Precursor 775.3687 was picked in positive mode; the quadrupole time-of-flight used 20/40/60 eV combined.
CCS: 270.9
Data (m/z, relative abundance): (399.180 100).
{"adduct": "[2M+Na]+", "neutral_mass": "376.1899", "formula": "C22H24N4O2"}
